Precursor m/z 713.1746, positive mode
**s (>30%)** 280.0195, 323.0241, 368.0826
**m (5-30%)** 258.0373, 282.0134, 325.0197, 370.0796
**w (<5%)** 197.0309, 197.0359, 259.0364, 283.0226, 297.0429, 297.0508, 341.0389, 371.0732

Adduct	[2M+Na]+
Formula	C12H19N5O3S2
Instrument	Bruker timsTOF Pro 2
Collision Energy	40 eV
Ccs	254.2
